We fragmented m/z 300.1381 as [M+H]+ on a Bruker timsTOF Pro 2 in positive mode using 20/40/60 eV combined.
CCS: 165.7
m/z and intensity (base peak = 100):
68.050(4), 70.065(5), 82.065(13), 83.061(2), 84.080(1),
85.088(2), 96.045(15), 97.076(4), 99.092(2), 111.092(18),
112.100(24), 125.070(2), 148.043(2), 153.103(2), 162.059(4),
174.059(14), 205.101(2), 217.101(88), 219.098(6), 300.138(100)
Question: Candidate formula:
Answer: C13H21N3O3S
Question: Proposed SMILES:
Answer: Cc1cc(CN2CCCN(S(=O)(=O)C3CC3)CC2)on1
